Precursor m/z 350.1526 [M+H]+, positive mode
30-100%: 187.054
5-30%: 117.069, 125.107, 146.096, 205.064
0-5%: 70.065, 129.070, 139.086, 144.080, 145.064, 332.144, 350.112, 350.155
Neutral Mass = 349.1460
Formula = C17H23N3O3S
Fragments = 187.054 C7H11N2O2S+; 146.096 C10H12N+; 145.064 C10H9O+; 125.107 C7H13N2+; 117.069 C9H9+; 70.065 C4H8N+
Smiles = CCn1nc(C)c(S(=O)(=O)NCC2Cc3ccccc3CO2)c1C
Instrument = Orbitrap ID-X
Collision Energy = NCE 30
